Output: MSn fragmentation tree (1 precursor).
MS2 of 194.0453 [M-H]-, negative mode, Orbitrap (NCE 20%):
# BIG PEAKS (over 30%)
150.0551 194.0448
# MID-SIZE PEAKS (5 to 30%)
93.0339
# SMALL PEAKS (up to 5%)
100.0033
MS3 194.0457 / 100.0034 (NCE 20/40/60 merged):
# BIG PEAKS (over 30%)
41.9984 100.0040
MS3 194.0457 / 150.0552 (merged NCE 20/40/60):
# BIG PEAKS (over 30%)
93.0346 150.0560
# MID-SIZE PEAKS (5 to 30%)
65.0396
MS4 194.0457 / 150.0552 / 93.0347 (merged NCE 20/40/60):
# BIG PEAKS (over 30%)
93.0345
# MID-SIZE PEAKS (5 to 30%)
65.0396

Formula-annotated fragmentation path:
C9H8NO4-, minus C6H6O gives C3H2NO3-
C9H8NO4-, minus CO2 gives C8H8NO2-, minus C2H3NO gives C6H5O-
1. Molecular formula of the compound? C9H9NO4
2. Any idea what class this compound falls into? Organic acids and derivatives > Carboxylic acids and derivatives
3. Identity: Salicyluric acid
4. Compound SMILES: O=C(O)CNC(=O)c1ccccc1O
